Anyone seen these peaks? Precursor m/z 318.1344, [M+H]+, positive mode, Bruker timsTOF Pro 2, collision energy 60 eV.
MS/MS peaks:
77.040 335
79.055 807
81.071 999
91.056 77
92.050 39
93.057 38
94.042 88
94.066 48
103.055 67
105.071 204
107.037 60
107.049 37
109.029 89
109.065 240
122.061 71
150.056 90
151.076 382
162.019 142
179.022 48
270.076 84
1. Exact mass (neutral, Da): 317.1263
2. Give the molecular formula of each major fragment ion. 162.019 C8H4NO3+; 151.076 C9H11O2+; 150.056 C8H8NO2+; 109.065 C7H9O+; 105.071 C8H9+; 81.071 C6H9+; 79.055 C6H7+; 77.040 C6H5+
3. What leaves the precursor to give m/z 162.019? C9H16O2
4. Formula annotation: C17H19NO5
5. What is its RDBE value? 9
6. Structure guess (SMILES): COc1cc(C(=O)O)ccc1NC(=O)c1cc(C(C)C)oc1C
